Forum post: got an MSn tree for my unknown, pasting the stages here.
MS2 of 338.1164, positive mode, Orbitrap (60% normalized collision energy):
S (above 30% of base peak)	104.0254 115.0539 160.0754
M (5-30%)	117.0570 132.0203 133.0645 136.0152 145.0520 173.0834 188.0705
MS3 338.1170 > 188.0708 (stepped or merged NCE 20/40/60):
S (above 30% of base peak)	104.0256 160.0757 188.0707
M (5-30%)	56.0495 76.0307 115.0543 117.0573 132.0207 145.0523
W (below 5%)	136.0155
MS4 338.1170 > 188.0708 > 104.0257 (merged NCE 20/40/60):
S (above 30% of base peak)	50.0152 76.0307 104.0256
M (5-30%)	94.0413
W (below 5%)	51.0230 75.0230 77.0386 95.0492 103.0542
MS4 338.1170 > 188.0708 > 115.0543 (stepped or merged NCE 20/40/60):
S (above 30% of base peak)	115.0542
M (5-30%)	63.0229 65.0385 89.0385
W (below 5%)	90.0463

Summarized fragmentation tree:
C15H20N3O4S+ -(C4H10N2O2S)-> C11H10NO2+ -(C4H6NO)-> C7H4O+
{"adduct": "[M+H]+", "formula": "C15H19N3O4S", "smiles": "NS(=O)(=O)C1CCN(C(=O)c2ccc(C(=O)NC3CC3)cc2)C1"}
